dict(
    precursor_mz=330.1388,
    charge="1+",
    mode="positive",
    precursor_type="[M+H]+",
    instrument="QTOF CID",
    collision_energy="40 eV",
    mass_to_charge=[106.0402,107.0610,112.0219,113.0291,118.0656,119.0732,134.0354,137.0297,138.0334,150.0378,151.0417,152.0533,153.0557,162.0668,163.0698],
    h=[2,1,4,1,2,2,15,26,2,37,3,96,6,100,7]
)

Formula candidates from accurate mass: C16H19N5OS (+1.5 ppm), C11H19F4N5S (+5.5 ppm), C13H23N5OS2 (-8.7 ppm); 45 CHNOPSFCl formulas within 10 ppm. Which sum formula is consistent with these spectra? C16H19N5OS. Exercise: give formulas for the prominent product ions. 162.0668 C8H8N3O+, 152.0533 C8H10NS+, 150.0378 C8H8NS+, 137.0297 C7H7NS+, 134.0354 C6H4N3O+. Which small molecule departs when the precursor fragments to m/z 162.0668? C8H12N2S. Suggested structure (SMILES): Cc1csc(C(NC(=O)Nc2cnc(C3CC3)nc2)C2CC2)n1.
